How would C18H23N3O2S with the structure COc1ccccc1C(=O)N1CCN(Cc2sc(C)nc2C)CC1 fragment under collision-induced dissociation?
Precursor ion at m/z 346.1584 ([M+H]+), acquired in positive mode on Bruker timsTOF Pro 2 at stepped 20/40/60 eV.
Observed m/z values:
#1 77.039,5 <C6H5+>
#2 85.011,17
#3 126.038,100 <C6H8NS+>
#4 128.034,6
#5 135.045,41 <C8H7O2+>
#6 221.129,32 <C12H17N2O2+>
CCS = 183.4
